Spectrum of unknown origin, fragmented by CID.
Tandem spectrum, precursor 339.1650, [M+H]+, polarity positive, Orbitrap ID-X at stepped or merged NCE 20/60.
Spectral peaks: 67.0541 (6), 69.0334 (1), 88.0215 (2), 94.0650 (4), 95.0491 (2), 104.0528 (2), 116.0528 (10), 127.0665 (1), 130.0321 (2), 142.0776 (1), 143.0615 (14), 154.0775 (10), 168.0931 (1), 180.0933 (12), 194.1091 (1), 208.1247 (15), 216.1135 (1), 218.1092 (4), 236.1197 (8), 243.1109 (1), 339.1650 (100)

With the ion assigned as [M+H]+, the free molecule has mass 339.1650 - 1.0073 = 338.1577.
22 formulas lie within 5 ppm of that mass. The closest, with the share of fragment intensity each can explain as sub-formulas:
C16H23FN4OS +0.2 ppm, 98%
C14H25F2N2O3P +1.9 ppm, 71%
C14H28FN2O2PS -4.7 ppm, 85%
Best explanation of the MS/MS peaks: C16H23FN4OS (+0.2 ppm, RDBE 7).
Key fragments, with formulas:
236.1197 C12H15FN3O+, loss of C4H9NS
218.1092 C12H13FN3+, loss of C4H11NOS
208.1247 C11H15FN3+, loss of C5H9NOS
180.0933 C9H11FN3+, loss of C7H13NOS
154.0775 C7H9FN3+, loss of C9H15NOS
116.0528 C5H10NS+, loss of C11H14FN3O
67.0541 C5H7+, loss of C11H17FN4OS
Taken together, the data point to CCc1ncnc(N2CCCC(C(=O)N3CCSCC3)C2)c1F (C16H23FN4OS).
